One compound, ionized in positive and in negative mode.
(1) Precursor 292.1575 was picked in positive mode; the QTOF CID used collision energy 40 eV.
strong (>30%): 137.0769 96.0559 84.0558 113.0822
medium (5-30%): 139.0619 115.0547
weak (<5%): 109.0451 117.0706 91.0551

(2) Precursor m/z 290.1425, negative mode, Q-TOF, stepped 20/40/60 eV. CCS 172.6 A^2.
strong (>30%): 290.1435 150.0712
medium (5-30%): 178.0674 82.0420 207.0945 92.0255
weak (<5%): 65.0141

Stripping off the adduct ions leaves 291.1502 from 292.1575 as [M+H]+; 291.1498 from 290.1425 as [M-H]-.
1. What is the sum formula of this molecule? C14H18FN5O
2. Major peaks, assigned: from the [M+H]+ precursor, 139.0619 C5H7N4O+; 137.0769 C9H10F+; 113.0822 C4H9N4+; 96.0559 C4H6N3+; 84.0558 C3H6N3+
3. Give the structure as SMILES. Cc1cc(CNC(=O)NCc2ncnn2C)cc(C)c1F
